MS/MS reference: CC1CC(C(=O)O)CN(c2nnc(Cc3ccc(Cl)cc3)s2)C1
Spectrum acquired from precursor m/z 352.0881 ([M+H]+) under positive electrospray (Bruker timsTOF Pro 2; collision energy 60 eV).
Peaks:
m/e|norm. int.|Ion
79.055|6|C6H7+
81.071|8|C6H9+
89.040|3|C7H5+
93.058|2|
116.051|3|
125.016|100|C7H6Cl+
151.019|3|
208.994|3|C9H6ClN2S+
227.005|4|
238.022|4|C10H9ClN3S+
264.036|3|C12H11ClN3S+
Ion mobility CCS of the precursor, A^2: 182.2
